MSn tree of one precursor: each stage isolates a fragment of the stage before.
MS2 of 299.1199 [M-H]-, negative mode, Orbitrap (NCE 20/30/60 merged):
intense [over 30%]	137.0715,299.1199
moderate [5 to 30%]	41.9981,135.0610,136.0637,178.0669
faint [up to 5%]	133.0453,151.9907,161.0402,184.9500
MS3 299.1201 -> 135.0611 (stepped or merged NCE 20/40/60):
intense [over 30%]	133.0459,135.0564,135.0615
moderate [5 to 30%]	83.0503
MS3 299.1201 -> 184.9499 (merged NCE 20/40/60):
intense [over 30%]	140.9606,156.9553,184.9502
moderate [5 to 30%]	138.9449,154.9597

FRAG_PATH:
C17H16FN2O2- -(C8H8N2O2)-> C9H8F-
What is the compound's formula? C17H17FN2O2. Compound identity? 2-(4-fluorophenyl)-N-(4,5,6,7-tetrahydro-1,2-benzoxazol-3-yl)cyclopropane-1-carboxamide. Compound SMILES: O=C(Nc1noc2c1CCCC2)C1CC1c1ccc(F)cc1.
